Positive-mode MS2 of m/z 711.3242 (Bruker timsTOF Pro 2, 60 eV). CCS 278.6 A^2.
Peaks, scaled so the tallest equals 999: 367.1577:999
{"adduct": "[2M+Na]+", "formula": "C18H24N4OS", "rdbe": "9"}
